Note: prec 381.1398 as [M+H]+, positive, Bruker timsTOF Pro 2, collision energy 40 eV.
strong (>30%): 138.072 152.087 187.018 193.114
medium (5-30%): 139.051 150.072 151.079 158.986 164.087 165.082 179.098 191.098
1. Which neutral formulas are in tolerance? C9H23ClF2N8O2S (+1.0 ppm), C17H21FN4O3S (+1.8 ppm), C15H28Cl2F2O4 (-2.0 ppm); 129 CHNOPSFCl formulas within 10 ppm
2. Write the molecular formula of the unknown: C17H21FN4O3S
3. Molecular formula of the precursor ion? C17H22FN4O3S+
4. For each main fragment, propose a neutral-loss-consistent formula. 193.114 C11H14FN2+, 158.986 C4H3N2O3S+, 152.087 C9H11FN+, 150.072 C9H9FN+, 138.072 C8H9FN+
5. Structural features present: aniline nitrogen; sulfonamide; benzene ring; piperazine; pyrazole; aryl fluoride
6. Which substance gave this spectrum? 1-(2-fluorophenyl)-2-methyl-4-{5H,6H,7H-pyrazolo[3,2-b][1,3]oxazine-3-sulfonyl}piperazine
7. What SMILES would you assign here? O1CCCn2ncc(S(=O)(=O)N3CCN(c4ccccc4F)C(C)C3)c21
